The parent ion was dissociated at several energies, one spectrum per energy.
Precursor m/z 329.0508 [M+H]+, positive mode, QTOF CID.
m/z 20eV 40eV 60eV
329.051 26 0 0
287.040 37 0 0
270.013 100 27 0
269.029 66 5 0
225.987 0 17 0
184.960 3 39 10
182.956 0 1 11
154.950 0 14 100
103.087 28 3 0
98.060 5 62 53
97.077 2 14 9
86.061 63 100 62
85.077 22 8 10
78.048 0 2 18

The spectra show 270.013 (C11H13BrNO2+) as the strongest signal at low energy, with 154.950 (C6H4Br+) taking its place at high energy.
fragments	287.040 C11H16BrN2O2+, 270.013 C11H13BrNO2+, 269.029 C11H14BrN2O+, 225.987 C9H9BrNO+, 184.960 C7H6BrO+, 154.950 C6H4Br+, 103.087 C4H11N2O+, 98.060 C5H8NO+
formula	C13H17BrN2O3
smiles	CC(=O)NCCNC(=O)CCOc1cccc(Br)c1
